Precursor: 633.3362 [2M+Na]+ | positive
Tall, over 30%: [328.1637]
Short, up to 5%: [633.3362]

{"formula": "C16H23N3O3", "fragments": "328.1637 C16H23N3NaO3+", "instrument": "Bruker timsTOF Pro 2", "collision_energy": "20 eV", "ccs": "244.7"}
